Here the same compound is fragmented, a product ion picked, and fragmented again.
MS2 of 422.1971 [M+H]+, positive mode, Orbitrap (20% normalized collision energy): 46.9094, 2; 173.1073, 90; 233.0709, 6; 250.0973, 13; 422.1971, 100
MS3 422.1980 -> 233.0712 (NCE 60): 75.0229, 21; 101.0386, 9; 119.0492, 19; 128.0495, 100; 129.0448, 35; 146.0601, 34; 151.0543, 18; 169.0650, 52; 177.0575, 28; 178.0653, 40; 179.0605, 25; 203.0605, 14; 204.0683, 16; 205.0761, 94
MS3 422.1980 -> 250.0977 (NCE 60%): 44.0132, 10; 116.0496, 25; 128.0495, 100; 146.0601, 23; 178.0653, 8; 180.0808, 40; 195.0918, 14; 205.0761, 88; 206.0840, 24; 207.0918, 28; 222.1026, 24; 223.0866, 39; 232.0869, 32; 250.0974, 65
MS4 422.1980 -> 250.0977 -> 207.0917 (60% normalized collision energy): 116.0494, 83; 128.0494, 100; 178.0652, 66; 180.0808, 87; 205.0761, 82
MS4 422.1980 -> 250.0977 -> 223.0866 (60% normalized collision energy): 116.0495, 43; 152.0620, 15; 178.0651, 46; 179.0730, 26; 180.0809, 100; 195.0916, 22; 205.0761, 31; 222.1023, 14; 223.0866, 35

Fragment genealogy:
C26H24N5O+ -(C11H15N3)-> C15H9N2O+
C26H24N5O+ -(C11H12N2)-> C15H12N3O+ -(CHNO)-> C14H11N2+
C26H24N5O+ -(C11H12N2)-> C15H12N3O+ -(CHN)-> C14H11N2O+
Candidate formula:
C26H23N5O
SMILES:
CC(C)C(NC(=O)c1cc(-c2cccnc2)nc2ccccc12)c1nc2ccccc2[nH]1
